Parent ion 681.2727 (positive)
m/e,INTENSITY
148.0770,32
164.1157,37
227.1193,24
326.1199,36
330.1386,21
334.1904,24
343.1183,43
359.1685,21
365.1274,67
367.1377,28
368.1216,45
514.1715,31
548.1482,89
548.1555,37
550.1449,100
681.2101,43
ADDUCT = [2M+Na]+
FORMULA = C19H20FNO3
GROUPS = amide, phenol, benzene ring, aryl fluoride
SMILES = Cc1ccc(C(=O)NC2(c3ccc(F)cc3)CCOCC2)c(O)c1
NAME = N-[4-(4-fluorophenyl)oxan-4-yl]-2-hydroxy-4-methylbenzamide
INSTRUMENT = Bruker timsTOF Pro 2
COLLISION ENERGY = stepped 20/40/60 eV
CCS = 244.2
